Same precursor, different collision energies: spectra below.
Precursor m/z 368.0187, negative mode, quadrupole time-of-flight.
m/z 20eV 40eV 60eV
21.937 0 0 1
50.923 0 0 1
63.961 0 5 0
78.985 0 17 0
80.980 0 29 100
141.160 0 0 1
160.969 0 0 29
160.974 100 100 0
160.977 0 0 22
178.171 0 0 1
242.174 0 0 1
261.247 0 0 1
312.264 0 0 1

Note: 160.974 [C5H5O2S2-] is the top peak at low CE, replaced by 80.980 [C4HS-] once the energy is high.
adduct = [M-H]-
fragments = 160.974 C5H5O2S2-; 80.980 C4HS-; 78.985 CH3O2S-
formula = C16H16ClNO3S2
smiles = CS(=O)(=O)c1ccc(C(=O)NC2CC(c3cccc(Cl)c3)C2)s1
